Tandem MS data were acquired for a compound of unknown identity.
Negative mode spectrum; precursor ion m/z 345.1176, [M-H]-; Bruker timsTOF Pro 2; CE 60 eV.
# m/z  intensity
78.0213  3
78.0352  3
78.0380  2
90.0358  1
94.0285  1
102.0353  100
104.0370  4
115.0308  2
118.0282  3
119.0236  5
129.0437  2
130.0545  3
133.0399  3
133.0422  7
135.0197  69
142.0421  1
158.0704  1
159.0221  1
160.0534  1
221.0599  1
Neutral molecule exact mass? 346.1241. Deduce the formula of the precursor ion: C17H15F2N4O2-. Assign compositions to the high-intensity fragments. 135.0197 C6H3N2O2-, 133.0399 C7H5N2O-, 119.0236 C6H3N2O-, 104.0370 C6H4N2-, 102.0353 C7H4N-. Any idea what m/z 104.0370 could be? C6H4N2-. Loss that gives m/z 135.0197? C11H12F2N2. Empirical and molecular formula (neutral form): C17H16F2N4O2. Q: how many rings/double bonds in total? 11. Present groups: nitrile; urea; benzene ring; pyridine. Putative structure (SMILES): CN(Cc1cccc(C#N)c1)C(=O)Nc1cccnc1OCC(F)F.
